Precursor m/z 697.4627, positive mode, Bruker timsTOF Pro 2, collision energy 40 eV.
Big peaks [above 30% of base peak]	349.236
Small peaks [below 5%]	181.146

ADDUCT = [2M+H]+
FORMULA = C17H28N6O2
SMILES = CC(C)N1CCC(NC(=O)N2CCn3c(nnc3C(C)(C)C)C2)C1=O
NAME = 3-tert-butyl-N-[2-oxo-1-(propan-2-yl)pyrrolidin-3-yl]-5H,6H,7H,8H-[1,2,4]triazolo[4,3-a]pyrazine-7-carboxamide
